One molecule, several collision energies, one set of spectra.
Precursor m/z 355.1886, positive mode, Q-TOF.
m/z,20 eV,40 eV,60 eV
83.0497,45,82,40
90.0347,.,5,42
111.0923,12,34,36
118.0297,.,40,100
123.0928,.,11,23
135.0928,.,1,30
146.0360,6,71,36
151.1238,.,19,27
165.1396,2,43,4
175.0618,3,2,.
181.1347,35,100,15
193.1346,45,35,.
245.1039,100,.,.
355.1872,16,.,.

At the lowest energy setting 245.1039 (C12H13N4O2+) is the base peak; at the highest, 118.0297 (C7H4NO+) is.
Ion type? [M+H]+
Main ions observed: 245.1039 C12H13N4O2+, 193.1346 C11H17N2O+, 181.1347 C10H17N2O+, 165.1396 C10H17N2+, 151.1238 C9H15N2+, 146.0360 C7H4N3O+, 135.0928 C8H11N2+, 123.0928 C7H11N2+
Which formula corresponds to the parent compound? C18H22N6O2
Which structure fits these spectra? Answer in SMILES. N(CC1CCOC1c1c(C)nn(C)c1C)C(=O)c1ccc2[nH]nnc2c1
